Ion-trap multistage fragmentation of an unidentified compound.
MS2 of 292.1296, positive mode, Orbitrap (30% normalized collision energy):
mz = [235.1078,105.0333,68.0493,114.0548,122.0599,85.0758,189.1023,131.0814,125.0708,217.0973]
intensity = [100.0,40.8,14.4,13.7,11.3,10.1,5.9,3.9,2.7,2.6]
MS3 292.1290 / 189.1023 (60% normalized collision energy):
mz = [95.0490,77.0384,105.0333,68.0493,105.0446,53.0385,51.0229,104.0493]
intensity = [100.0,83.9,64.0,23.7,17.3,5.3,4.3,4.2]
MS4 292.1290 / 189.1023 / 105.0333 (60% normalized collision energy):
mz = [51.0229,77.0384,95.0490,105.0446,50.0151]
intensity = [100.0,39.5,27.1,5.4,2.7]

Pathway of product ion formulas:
C14H18N3O4+, minus C3H5NO3 gives C11H13N2O+, minus C4H8N2 gives C7H5O+
1. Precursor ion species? [M+H]+
2. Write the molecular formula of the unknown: C14H17N3O4
3. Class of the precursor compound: Organic acids and derivatives / Carboxylic acids and derivatives
4. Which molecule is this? Danegaptide
5. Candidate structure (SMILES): c1cccc(C(=O)NC2CC(C(=O)O)N(C(=O)CN)C2)c1
